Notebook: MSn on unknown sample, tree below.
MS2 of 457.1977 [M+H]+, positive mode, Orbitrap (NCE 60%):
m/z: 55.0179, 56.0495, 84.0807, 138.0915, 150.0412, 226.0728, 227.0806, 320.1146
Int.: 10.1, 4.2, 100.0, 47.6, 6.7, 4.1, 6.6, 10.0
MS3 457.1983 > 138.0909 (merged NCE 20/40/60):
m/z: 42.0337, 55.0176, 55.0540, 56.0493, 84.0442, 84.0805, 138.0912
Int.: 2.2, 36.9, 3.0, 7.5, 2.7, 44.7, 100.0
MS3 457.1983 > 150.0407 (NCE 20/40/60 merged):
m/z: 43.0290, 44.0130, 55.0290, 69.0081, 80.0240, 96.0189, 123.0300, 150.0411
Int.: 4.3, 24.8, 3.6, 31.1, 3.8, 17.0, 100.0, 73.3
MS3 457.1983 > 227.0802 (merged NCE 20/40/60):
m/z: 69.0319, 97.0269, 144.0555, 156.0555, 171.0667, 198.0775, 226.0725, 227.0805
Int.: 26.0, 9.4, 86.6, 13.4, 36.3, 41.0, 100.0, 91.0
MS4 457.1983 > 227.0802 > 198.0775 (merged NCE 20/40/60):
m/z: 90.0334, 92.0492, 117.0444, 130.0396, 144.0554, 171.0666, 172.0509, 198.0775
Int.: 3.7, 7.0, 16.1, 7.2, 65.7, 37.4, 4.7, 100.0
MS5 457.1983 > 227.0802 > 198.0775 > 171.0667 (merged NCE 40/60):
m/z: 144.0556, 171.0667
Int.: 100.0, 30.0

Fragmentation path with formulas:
C25H25N6O3+ -(C17H13N5O2)-> C8H12NO+
C25H25N6O3+ -(C20H21NO2)-> C5H4N5O+
C25H25N6O3+ -(C14H16NO2)-> C11H9N5O+ -(CHO)-> C10H8N5+ -(CHN)-> C9H7N4+
1. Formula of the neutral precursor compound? C25H24N6O3
2. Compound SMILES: C=CC(=O)N1CCCC(n2c(=O)n(-c3ccc(Oc4ccccc4)cc3)c3c(N)ncnc32)C1
